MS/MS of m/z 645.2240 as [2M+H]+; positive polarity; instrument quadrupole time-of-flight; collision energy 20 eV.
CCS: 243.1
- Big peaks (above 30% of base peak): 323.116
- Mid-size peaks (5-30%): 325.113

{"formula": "C16H19ClN2O3", "fragments": "323.116 C16H20ClN2O3+"}
